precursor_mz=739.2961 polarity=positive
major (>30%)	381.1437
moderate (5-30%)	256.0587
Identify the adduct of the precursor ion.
[2M+Na]+
MolecularFormula:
C19H22N2O5
Structure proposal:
Cc1ccc2c(c1)C(=O)N(CCC(=O)NC1(C(=O)O)CCCCC1)C2=O
Proposed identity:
1-[3-(5-methyl-1,3-dioxo-2,3-dihydro-1H-isoindol-2-yl)propanamido]cyclohexane-1-carboxylic acid
MS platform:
Bruker timsTOF Pro 2
Which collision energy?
40 eV
Collision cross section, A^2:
263.2
